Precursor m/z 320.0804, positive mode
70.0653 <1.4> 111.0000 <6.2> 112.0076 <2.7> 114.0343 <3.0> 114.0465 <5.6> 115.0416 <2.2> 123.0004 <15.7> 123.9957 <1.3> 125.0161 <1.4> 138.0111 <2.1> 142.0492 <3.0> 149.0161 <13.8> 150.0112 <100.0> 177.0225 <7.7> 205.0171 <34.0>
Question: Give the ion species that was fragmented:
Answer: [M+H]+
Question: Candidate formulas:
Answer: C15H14ClN3O3 (+2.4 ppm), C12H14FNO8 (+8.7 ppm), C16H17NO2S2 (+9.6 ppm); 69 CHNOPSFCl formulas within 10 ppm
Question: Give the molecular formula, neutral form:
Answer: C15H14ClN3O3
Question: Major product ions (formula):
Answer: 205.0171 C10H6ClN2O+, 177.0225 C9H6ClN2+, 111.0000 C6H4Cl+
Question: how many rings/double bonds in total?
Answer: 10
Question: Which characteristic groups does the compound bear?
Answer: carboxylic acid, amide, benzene ring, pyrrolidine, pyrazole, aryl chloride
Question: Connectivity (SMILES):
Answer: O=C(O)C1CCCN1C(=O)c1cc(-c2ccc(Cl)cc2)n[nH]1
Question: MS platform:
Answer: Bruker timsTOF Pro 2
Question: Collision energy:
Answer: 60 eV
Question: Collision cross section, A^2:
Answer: 174.9
